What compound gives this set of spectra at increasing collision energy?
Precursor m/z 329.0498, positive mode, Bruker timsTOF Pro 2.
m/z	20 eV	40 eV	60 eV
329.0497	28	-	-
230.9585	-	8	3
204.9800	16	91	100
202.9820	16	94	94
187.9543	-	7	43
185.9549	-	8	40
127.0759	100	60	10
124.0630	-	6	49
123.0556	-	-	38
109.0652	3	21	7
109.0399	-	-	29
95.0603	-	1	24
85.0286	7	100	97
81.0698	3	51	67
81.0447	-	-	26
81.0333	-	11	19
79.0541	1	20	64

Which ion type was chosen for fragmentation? [M+H]+. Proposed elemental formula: C13H17BrN2O3. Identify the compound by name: N-(5-bromo-4-methoxypyridin-2-yl)-3-(oxolan-2-yl)propanamide. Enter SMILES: COc1cc(NC(=O)CCC2CCCO2)ncc1Br.
